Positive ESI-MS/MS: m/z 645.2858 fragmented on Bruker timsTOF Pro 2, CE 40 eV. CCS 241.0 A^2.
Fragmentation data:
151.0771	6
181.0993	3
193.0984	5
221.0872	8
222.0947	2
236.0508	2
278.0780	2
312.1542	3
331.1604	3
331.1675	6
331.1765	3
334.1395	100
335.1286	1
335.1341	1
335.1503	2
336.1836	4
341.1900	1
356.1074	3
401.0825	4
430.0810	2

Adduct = [2M+Na]+
Formula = C14H21N3O5
Precursor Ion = C28H42N6NaO10+
Groups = carboxylic acid, amide, morpholine
Smiles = CC(C)(C)c1noc(CCC(=O)N2CCOCC2C(=O)O)n1
